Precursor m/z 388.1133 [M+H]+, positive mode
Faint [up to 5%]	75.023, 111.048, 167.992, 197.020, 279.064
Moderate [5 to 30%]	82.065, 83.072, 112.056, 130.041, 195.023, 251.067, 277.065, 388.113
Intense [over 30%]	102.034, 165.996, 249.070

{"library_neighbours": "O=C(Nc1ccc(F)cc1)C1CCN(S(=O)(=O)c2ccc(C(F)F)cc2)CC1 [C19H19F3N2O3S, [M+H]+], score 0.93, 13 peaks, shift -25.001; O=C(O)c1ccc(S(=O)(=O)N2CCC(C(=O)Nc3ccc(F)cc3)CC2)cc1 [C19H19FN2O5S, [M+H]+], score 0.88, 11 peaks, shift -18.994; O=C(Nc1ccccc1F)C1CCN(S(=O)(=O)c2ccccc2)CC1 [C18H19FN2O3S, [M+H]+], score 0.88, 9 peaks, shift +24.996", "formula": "C19H18FN3O3S", "fragments": "277.065 C13H13N2O3S+, 112.056 C6H7FN+, 102.034 C7H4N+, 83.072 C5H9N+, 82.065 C5H8N+", "smiles": "N#Cc1ccc(S(=O)(=O)N2CCC(C(=O)Nc3ccc(F)cc3)CC2)cc1", "name": "1-(4-cyanobenzenesulfonyl)-N-(4-fluorophenyl)piperidine-4-carboxamide", "instrument": "Bruker timsTOF Pro 2", "collision_energy": "20/40/60 eV combined", "ccs": "191.4"}
